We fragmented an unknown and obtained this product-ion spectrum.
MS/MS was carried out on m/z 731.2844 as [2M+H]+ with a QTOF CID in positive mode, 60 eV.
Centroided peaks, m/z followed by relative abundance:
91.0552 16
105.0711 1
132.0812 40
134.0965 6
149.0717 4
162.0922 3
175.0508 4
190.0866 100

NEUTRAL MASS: 365.1376
PRECURSOR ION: C40H39N6O8+
FRAGMENTS: 190.0866 C11H12NO2+; 149.0717 C8H9N2O+; 134.0965 C9H12N+; 132.0812 C9H10N+; 91.0552 C7H7+
DIAGNOSTIC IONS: 91.0552 = benzyl/tropylium
FORMULA: C20H19N3O4
RDBE: 13
GROUPS: lactam, methoxy, benzene ring, morpholine
SMILES: COc1ccccc1-c1noc(C2OCC(=O)N(C)C2c2ccccc2)n1
NAME: 6-[3-(2-methoxyphenyl)-1,2,4-oxadiazol-5-yl]-4-methyl-5-phenylmorpholin-3-one
